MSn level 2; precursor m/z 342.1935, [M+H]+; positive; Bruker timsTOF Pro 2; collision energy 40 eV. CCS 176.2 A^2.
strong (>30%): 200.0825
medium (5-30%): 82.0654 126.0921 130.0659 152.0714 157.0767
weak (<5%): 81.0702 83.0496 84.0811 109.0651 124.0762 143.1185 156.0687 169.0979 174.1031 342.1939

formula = C18H23N5O2
rdbe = 10
groups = amide, urea, benzene ring, piperidine, imidazole
smiles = NC(=O)CC1CCN(C(=O)NCc2ccccc2-n2ccnc2)CC1
name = 4-(carbamoylmethyl)-N-{[2-(1H-imidazol-1-yl)phenyl]methyl}piperidine-1-carboxamide
